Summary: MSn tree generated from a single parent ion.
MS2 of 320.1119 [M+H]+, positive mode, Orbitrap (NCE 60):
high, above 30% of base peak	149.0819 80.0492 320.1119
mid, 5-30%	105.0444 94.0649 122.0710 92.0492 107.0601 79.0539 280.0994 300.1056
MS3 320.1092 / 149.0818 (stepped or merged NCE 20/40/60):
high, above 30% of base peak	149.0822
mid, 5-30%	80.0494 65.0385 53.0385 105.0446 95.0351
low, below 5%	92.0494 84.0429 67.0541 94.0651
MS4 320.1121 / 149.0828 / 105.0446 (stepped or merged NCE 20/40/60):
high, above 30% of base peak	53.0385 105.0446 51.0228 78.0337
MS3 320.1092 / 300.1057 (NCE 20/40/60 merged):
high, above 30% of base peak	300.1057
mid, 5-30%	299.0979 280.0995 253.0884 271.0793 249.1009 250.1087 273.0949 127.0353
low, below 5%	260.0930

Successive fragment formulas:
C15H13F3N5+, minus FH gives C15H12F2N5+
Formula	C15H12F3N5
Smiles	C1CCc2nc3ncnn3c(Nc3cccc(C(F)(F)F)c3)c21
Name	N-(3-(trifluoromethyl)phenyl)-6,7-dihydro-5H-cyclopenta(d)(1,2,4)triazolo(1,5-a)pyrimidin-8-amine
